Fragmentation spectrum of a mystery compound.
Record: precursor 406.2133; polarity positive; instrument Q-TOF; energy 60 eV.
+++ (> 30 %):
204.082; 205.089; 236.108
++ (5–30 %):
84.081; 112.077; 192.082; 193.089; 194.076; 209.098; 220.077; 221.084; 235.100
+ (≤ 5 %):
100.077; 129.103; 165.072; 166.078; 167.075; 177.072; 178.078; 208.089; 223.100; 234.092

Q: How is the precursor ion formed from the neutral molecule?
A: [M+H]+
Q: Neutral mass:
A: 405.2052
Q: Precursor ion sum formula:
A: C24H28N3O3+
Q: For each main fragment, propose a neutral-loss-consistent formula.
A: 236.108 C16H14NO+; 221.084 C15H11NO+; 205.089 C15H11N+; 204.082 C15H10N+; 193.089 C14H11N+
Q: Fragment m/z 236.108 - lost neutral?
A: C8H14N2O2
Q: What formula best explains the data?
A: C24H27N3O3
Q: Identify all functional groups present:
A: amide, methoxy, benzene ring, indole, piperidine
Q: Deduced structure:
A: COc1ccc(-c2[nH]c3ccccc3c2CCC(=O)N2CCCC(C(N)=O)C2)cc1
